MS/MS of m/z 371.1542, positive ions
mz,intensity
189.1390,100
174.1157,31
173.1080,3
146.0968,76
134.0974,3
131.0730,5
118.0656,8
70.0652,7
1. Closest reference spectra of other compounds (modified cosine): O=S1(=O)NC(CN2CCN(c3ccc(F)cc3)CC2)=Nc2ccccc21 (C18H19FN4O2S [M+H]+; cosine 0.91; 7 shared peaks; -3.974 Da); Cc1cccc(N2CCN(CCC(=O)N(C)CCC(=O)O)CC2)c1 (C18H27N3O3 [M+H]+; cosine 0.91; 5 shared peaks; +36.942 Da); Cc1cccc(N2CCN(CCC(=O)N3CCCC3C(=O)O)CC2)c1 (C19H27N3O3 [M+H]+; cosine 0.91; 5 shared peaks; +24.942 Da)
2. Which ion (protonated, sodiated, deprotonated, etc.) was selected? [M+H]+
3. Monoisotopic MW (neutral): 370.1463
4. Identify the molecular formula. C19H22N4O2S
5. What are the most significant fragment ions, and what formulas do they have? 189.1390 C12H17N2+, 174.1157 C11H14N2+, 146.0968 C10H12N+
6. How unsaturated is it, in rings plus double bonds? 11
7. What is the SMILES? Cc1ccccc1N1CCN(CC2=NS(=O)(=O)c3ccccc3N2)CC1
8. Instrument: Bruker timsTOF Pro 2
9. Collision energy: 40 eV
10. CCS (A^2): 183.9
